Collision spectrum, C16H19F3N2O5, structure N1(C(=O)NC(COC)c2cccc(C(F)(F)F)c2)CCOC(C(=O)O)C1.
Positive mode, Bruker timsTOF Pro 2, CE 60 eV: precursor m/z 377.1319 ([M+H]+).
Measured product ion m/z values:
(86.0602 100) (C4H8NO+),
(151.0357 73) (C9H5F2+),
(171.0417 34) (C9H6F3+),
(133.0451 27),
(149.0399 19),
(130.0501 18) (C5H8NO3+),
(153.0508 15) (C9H7F2+),
(121.0450 14),
(101.0390 13),
(183.0619 12) (C10H9F2O+),
(102.0459 9),
(84.0443 9) (C4H6NO+)
CCS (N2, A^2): 182.4
